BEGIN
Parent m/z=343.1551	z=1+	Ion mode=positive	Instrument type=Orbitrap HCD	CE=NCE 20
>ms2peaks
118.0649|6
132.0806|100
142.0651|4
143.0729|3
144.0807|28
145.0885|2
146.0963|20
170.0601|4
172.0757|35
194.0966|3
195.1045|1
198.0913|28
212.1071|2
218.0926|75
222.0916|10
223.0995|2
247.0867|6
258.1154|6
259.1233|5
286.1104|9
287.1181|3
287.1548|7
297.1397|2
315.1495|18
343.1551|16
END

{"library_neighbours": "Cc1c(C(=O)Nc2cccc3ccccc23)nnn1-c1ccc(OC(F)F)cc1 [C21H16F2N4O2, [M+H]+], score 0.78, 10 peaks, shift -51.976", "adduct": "[M+H]+", "candidate_formulas": "C21H18N4O (-0.7 ppm), C11H24F2N6S2 (+1.8 ppm), C11H24FN4O5P (+2.9 ppm), C14H24F2O7 (-3.5 ppm); 28 CHNOPSFCl formulas within 5 ppm", "formula": "C21H18N4O", "smiles": "CCc1c(C(=O)Nc2ccc3ccccc3c2)nnn1-c1ccccc1"}
